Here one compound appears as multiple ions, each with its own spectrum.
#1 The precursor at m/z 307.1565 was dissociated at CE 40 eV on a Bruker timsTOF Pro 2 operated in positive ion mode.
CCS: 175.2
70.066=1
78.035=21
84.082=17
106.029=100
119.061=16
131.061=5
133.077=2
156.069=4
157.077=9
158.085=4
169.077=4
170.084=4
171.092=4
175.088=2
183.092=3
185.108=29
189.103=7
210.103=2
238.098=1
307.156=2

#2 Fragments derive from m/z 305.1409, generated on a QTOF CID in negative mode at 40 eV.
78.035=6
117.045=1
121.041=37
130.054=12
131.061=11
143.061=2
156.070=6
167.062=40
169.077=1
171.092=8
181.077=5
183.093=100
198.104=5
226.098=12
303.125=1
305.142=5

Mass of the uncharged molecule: 306.1492 from 307.1565 as [M+H]+, 306.1482 from 305.1409 as [M-H]-.
Q: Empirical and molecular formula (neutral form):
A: C18H18N4O
Q: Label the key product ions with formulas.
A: from the [M+H]+ precursor, 185.108 C12H13N2+, 119.061 C7H7N2+, 106.029 C6H4NO+, 84.082 C5H10N+, 78.035 C5H4N+
Q: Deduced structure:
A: O=C(c1ccncc1)N1CCCCC1c1nc2ccccc2[nH]1
Q: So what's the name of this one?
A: 2-[1-(pyridine-4-carbonyl)piperidin-2-yl]-1H-1,3-benzodiazole
